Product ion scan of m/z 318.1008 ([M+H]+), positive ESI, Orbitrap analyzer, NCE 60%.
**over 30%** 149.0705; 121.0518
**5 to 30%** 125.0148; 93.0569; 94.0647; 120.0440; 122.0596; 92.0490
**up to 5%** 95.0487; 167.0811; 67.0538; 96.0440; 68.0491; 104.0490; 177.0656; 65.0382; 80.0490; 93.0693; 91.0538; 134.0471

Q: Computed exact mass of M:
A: 317.0931
Q: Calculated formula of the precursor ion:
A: C16H17ClN3O2+
Q: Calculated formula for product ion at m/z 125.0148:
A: C7H6Cl+
Q: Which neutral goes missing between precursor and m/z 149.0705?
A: C8H8ClNO
Q: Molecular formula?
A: C16H16ClN3O2
Q: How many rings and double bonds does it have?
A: 10
Q: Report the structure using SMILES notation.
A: O=C(Cn1nc(C2CC2)ccc1=O)NCc1ccc(Cl)cc1
